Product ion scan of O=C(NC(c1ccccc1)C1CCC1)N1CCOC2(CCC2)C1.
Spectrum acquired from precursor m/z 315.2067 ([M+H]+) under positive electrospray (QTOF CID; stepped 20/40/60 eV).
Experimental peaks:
LARGE (30-100%): 91.0543	128.1075 | MEDIUM (5-30%): 100.0758	145.1019	171.1136	315.2074 | SMALL (0-5%): 65.0388	67.0542	84.0808	117.0703
CCS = 176.8
